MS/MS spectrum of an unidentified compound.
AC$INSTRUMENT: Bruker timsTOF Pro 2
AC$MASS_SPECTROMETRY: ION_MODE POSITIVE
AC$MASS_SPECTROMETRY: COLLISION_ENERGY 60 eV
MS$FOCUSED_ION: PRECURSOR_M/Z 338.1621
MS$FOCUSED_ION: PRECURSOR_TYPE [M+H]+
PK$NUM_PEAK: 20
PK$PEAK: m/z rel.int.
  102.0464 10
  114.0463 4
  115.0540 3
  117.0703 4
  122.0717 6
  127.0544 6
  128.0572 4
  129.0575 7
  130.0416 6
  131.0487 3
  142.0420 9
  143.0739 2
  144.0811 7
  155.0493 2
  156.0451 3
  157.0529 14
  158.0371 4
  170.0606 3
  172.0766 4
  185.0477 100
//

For [M+H]+ the neutral molecule weighs 338.1621 - 1.0073 = 337.1548.
36 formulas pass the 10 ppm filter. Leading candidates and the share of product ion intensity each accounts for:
C15H20FN5O3 -0.6 ppm, 100%
C16H24N3O3P -2.1 ppm, 98%
C18H19N5O2 +2.8 ppm, 100%
C15H23N5O2S -7.2 ppm, 100%
Rather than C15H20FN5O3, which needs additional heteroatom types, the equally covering C18H19N5O2 is selected (+2.8 ppm, RDBE 12).
Sub-formulas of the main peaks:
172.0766 C11H10NO+, loss of C7H10N4O
170.0606 C11H8NO+, loss of C7H12N4O
144.0811 C10H10N+, loss of C8H10N4O2
130.0416 C7H4N3+, loss of C11H16N2O2
129.0575 C9H7N+, loss of C9H13N4O2
127.0544 C10H7+, loss of C8H13N5O2
122.0717 C6H8N3+, loss of C12H12N2O2
ID: COc1ccccc1-c1c[nH]cc1C(=O)NCCNc1ncccn1  FORMULA: C18H19N5O2
